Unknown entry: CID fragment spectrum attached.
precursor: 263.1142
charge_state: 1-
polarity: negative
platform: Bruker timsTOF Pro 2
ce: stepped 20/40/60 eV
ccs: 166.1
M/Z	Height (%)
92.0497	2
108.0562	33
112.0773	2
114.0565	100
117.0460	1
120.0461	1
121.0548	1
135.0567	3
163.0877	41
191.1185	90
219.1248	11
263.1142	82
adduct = [M-H]-
precursor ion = C12H15N4O3-
fragments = 219.1248 C11H15N4O-; 135.0567 C7H7N2O-; 114.0565 C5H8NO2-; 108.0562 C5H6N3-
formula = C12H16N4O3
groups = carboxylic acid; amide; pyrrolidine
smiles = O=C(O)C1CCCN1C(=O)Cn1cc(C2CC2)nn1
